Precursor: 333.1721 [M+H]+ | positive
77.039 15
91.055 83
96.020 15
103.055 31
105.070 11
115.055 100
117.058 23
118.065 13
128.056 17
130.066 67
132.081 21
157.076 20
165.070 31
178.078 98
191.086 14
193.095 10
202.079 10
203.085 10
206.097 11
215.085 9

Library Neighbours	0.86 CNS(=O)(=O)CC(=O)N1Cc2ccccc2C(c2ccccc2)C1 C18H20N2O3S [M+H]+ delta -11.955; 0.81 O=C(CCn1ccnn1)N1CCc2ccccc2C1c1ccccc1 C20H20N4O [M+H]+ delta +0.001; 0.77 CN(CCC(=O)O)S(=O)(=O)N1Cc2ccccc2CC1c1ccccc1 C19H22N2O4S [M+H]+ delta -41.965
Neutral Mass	332.1637
Candidate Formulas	C13H26F2O7 (+0.5 ppm), C9H25FN6O4S (+1.9 ppm), C20H20N4O (+3.3 ppm); 40 CHNOPSFCl formulas within 10 ppm
Formula	C20H20N4O
Fragments	178.078 C14H10+; 165.070 C13H9+; 132.081 C9H10N+; 130.066 C9H8N+; 117.058 C8H7N+; 115.055 C9H7+; 103.055 C8H7+; 91.055 C7H7+
Name	(1R)-2-(1-ethyl-1H-1,2,3-triazole-5-carbonyl)-1-phenyl-1,2,3,4-tetrahydroisoquinoline
Smiles	CCn1nncc1C(=O)N1CCc2ccccc2C1c1ccccc1
Instrument	Bruker timsTOF Pro 2
Collision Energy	60 eV
Ccs	180.4
